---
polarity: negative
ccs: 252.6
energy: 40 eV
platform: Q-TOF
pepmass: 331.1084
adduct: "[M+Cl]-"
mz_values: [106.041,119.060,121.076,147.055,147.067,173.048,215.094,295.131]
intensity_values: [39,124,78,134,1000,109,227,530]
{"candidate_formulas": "C15H16N6O (+1.5 ppm), C14H20N2O5 (+6.0 ppm), C10H22FN4O3P (-8.0 ppm), C17H25ClS (+8.3 ppm), C9H21ClN6O3 (+8.9 ppm); 30 CHNOPSFCl formulas within 10 ppm", "formula": "C15H16N6O", "fragments": "147.067 C7H7N4-; 147.055 C8H7N2O-; 119.060 C7H7N2-", "smiles": "Cc1[nH]nc2ncc(NC(=O)C3CCn4cncc4C3)cc12"}
